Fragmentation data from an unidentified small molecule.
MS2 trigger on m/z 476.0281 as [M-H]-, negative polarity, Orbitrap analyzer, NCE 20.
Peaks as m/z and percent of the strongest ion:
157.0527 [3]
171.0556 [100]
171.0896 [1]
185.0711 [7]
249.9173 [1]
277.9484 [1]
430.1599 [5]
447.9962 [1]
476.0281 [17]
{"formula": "C20H20BrN3O4S", "groups": "sulfonamide, benzene ring, aryl bromide", "smiles": "CCOc1ccc(Br)cc1S(=O)(=O)NCCn1nc(-c2ccccc2)ccc1=O"}
